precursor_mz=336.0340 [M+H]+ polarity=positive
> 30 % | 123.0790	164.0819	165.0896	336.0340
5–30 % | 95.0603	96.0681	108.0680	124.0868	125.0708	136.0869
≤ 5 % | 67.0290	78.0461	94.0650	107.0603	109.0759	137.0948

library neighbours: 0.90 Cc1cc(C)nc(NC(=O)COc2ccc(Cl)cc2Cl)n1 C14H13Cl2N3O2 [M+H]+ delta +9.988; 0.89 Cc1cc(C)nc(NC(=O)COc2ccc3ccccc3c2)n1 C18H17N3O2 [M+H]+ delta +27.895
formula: C14H14BrN3O2
fragments: 165.0896 C8H11N3O+, 164.0819 C8H10N3O+, 137.0948 C7H11N3+, 136.0869 C7H10N3+, 124.0868 C6H10N3+, 123.0790 C6H9N3+, 108.0680 C6H8N2+, 95.0603 C5H7N2+
groups: amide, benzene ring, pyrimidine, aryl bromide
smiles: Cc1cc(C)nc(NC(=O)COc2ccc(Br)cc2)n1
instrument: Orbitrap ID-X, MSn scans merged into one pseudo-MS2
collision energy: NCE 15/20/40/60 merged
